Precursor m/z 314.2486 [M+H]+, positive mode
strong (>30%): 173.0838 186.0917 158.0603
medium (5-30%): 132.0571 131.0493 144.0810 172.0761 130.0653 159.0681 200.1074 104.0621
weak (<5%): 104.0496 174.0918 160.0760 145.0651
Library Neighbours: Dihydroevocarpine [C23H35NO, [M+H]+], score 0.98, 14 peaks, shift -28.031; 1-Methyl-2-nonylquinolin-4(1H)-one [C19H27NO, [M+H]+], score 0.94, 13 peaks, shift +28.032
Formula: C21H31NO
Precursor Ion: C21H32NO+
Smiles: CCCCCCCCCCCc1cc(=O)c2ccccc2n1C
Name: 1-Methyl-2-undecylquinolin-4(1H)-one
Main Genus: Tetradium
Instrument: Orbitrap ID-X
Collision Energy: 75% (normalized)
